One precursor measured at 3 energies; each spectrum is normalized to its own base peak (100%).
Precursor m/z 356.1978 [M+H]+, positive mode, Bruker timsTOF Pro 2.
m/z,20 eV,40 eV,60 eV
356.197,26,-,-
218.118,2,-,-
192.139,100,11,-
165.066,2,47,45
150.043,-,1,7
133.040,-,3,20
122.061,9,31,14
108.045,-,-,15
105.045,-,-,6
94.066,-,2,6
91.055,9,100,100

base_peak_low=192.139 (C12H18NO+); base_peak_high=91.055 (C7H7+)
Q: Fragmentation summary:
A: 192.139 C12H18NO+, 165.066 C8H9N2O2+, 133.040 C7H5N2O+, 122.061 C7H8NO+, 108.045 C6H6NO+, 91.055 C7H7+
Q: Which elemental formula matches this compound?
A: C20H25N3O3
Q: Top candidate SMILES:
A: COc1ccc(CNC(=O)N(Cc2ccccc2)CC2CCCO2)cn1
Q: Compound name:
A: 1-benzyl-3-[(6-methoxypyridin-3-yl)methyl]-1-[(oxolan-2-yl)methyl]urea
